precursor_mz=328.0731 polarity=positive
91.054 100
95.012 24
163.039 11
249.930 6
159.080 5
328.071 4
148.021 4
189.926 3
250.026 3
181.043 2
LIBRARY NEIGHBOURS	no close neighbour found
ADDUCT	[M+H]+
CANDIDATE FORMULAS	C18H14ClNO3 (-1.2 ppm), C9H7F6N7 (-2.7 ppm), C15H15ClFNO4 (-4.7 ppm), C11H19ClFN3OS2 (+4.9 ppm); 37 CHNOPSFCl formulas within 5 ppm
FORMULA	C18H14ClNO3
PRECURSOR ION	C18H15ClNO3+
FRAGMENTS	95.012 C5H3O2+; 91.054 C7H7+
DIAGNOSTIC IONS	91.054 = benzyl/tropylium
SMILES	O=C(Nc1cc(Cl)ccc1OCc1ccccc1)c1ccco1
INSTRUMENT	Orbitrap ID-X
COLLISION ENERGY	NCE 20
